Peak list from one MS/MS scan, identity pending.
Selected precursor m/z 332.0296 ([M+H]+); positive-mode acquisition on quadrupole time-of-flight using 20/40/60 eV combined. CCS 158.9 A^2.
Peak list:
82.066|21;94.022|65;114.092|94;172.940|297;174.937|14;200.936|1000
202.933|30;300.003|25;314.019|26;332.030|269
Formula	C13H15BrFNO3
Smiles	COC1CC(CO)N(C(=O)c2ccc(F)cc2Br)C1
